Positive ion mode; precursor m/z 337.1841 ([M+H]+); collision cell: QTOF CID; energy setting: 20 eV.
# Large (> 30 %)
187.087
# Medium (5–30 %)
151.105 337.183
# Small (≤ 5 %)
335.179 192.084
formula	C17H22F2N4O
fragments	187.087 C11H11N2O+, 151.105 C6H13F2N2+
groups	methoxy, tertiary amine, benzene ring, piperazine, pyrazole
smiles	COc1ccc(-c2n[nH]cc2CN2CCN(CC(F)F)CC2)cc1
